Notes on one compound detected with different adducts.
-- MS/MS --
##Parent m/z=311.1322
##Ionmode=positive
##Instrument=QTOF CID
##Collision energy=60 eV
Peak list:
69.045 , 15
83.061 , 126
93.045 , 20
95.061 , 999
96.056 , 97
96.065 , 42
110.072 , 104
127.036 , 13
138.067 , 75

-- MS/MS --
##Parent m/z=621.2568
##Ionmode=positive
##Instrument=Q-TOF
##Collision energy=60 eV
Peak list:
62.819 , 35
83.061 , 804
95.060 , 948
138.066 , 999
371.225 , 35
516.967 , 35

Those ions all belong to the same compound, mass 310.1249 from 311.1322 as [M+H]+; 310.1248 from 621.2568 as [2M+H]+.
Which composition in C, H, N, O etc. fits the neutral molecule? C14H16F2N4O2. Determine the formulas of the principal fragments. from the [2M+H]+ precursor, 138.066 C6H8N3O+; 95.060 C5H7N2+; 83.061 C4H7N2+. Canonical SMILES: Cn1cc(CNC(=O)NCCOc2ccc(F)c(F)c2)cn1. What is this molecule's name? 1-[2-(3,4-difluorophenoxy)ethyl]-3-[(1-methyl-1H-pyrazol-4-yl)methyl]urea.
